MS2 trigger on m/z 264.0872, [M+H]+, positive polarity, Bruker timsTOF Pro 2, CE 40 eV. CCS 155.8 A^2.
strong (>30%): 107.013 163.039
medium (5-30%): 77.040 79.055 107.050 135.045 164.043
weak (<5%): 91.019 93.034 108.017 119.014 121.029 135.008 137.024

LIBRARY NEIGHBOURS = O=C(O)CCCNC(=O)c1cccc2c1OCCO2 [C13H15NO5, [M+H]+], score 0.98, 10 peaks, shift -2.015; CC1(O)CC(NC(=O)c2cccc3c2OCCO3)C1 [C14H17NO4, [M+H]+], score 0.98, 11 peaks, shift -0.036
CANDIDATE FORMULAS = C8H16F3NO3S (-1.4 ppm), C9H9F4N5 (+2.0 ppm), C13H13NO5 (+2.1 ppm), C8H14ClN5O3 (+5.3 ppm), C8H13F4NO4 (+7.0 ppm); 19 CHNOPSFCl formulas within 10 ppm
FORMULA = C13H13NO5
PRECURSOR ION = C13H14NO5+
DIAGNOSTIC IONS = 77.040 = phenyl
GROUPS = carboxylic acid, amide, benzene ring
SMILES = O=C(NC1(C(=O)O)CC1)c1cccc2c1OCCO2
